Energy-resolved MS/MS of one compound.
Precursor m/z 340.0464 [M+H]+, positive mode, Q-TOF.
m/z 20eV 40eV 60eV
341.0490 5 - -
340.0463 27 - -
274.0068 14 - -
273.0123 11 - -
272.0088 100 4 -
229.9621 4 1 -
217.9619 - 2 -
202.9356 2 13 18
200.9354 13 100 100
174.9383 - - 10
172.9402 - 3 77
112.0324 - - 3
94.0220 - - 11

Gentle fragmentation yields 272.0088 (C11H12BrFNO+) as the main ion, while stronger fragmentation makes 200.9354 (C7H3BrFO+) the main ion.
fragments	272.0088 C11H12BrFNO+, 200.9354 C7H3BrFO+, 172.9402 C6H3BrF+, 94.0220 C6H3F+
formula	C14H15BrFN3O
smiles	c1cn(CC(C)CNC(=O)c2cc(F)ccc2Br)cn1
